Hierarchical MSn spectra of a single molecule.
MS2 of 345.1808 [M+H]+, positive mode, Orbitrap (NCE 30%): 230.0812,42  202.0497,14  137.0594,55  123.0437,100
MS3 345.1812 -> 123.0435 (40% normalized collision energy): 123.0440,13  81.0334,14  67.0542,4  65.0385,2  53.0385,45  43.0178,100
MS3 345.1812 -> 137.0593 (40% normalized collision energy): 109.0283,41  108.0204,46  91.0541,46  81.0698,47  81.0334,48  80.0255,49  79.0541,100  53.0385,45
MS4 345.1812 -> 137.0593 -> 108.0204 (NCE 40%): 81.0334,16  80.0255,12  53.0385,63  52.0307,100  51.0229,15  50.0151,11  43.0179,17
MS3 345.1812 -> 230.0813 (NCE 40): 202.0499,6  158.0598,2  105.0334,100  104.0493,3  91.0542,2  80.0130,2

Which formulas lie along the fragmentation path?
C19H25N2O4+ -(C12H18N2O2)-> C7H7O2+
C19H25N2O4+ -(C11H16N2O2)-> C8H9O2+ -(C2H5)-> C6H4O2+
C19H25N2O4+ -(C6H13NO)-> C13H12NO3+
formula: C19H24N2O4
smiles: o1c(C)cc(C(=O)N2CCN(C(=O)c3ccoc3CCC)CC2)c1C
